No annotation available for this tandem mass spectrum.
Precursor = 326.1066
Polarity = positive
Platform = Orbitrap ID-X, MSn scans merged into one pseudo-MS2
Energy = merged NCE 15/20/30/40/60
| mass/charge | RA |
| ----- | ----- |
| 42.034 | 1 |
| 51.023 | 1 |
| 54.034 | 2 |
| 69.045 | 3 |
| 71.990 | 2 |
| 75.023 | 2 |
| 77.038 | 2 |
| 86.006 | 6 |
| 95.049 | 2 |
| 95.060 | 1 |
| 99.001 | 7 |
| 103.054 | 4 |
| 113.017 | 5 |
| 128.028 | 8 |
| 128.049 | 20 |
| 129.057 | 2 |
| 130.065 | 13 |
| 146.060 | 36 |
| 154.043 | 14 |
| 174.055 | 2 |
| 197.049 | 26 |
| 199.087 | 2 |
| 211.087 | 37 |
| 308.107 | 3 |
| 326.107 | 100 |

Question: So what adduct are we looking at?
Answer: [M+H]+
Question: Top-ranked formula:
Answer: C16H15N5OS
Question: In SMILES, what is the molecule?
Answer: Cc1nnc(N2CC(NC(=O)c3ccc4ccccc4n3)C2)s1
